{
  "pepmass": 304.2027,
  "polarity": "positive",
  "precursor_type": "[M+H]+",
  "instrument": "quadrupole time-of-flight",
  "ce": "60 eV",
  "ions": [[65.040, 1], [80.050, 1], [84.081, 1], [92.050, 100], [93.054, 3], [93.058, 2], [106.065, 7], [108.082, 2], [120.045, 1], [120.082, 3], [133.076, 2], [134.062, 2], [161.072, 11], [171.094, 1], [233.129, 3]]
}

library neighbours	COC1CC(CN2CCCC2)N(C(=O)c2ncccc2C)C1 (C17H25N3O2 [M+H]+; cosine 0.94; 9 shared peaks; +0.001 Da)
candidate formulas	C10H25N9S (+0.2 ppm), C17H25N3O2 (+2.5 ppm), C15H30NO3P (-3.0 ppm), C12H26ClN7 (+5.3 ppm), C10H22FN9O (+7.5 ppm); 10 CHNOPSFCl formulas within 10 ppm
formula	C17H25N3O2
groups	amide, methoxy, tertiary amine, pyridine, pyrrolidine
smiles	COC1CC(CN2CCCC2)N(C(=O)c2cccc(C)n2)C1
